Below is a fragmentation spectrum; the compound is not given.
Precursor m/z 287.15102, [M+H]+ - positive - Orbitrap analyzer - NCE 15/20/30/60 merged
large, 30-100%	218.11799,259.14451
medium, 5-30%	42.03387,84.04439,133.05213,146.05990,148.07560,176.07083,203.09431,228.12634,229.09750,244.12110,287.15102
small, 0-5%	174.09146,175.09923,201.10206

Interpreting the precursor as [M+H]+ gives M = 287.15102 - 1.0073, i.e. 286.1437 Da.
Even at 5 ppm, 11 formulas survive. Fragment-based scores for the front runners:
C8H18N10S +0.3 ppm, 64%
C12H19FN4O3 -1.3 ppm, 63%
C7H20ClFN8O +1.7 ppm, 37%
C15H18N4O2 +2.7 ppm, 100%
C12H22ClF3N2 +4.8 ppm, 26%
For C15H18N4O2, m/z 148.07560 corresponds to C9H10NO+; C8H18N10S offers no such fragment.
Scoring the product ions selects C15H18N4O2 (mass error +2.7 ppm, RDBE 9).
So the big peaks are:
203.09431 C12H13NO2+, loss of C3H6N3
176.07083 C10H10NO2+, loss of C5H9N3
148.07560 C9H10NO+, loss of C6H9N3O
84.04439 C4H6NO+, loss of C11H13N3O
42.03387 C2H4N+, loss of C13H15N3O2
Matched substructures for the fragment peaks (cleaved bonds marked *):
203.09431 *C(=O)N1CCCCc2cc(OC)ccc21
ID: COc1ccc2c(c1)CCCCN2C(=O)c1cn(C)nn1  FORMULA: C15H18N4O2
